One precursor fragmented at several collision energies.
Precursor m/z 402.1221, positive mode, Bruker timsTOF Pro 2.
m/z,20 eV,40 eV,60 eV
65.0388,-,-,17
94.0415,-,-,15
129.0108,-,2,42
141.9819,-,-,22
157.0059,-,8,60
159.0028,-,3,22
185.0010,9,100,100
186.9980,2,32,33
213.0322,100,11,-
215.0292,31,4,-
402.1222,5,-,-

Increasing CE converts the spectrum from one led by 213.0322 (C10H10ClO3+) to one led by 185.0010 (C8H6ClO3+).
Question: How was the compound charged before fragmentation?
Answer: [M+H]+
Question: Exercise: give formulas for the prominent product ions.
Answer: 213.0322 C10H10ClO3+, 185.0010 C8H6ClO3+, 157.0059 C7H6ClO2+, 129.0108 C6H6ClO+
Question: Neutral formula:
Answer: C20H20ClN3O4
Question: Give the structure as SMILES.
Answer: c1(C(=O)NC(C)c2noc(-c3ccccc3)n2)cc(Cl)c(OCC)c(OC)c1
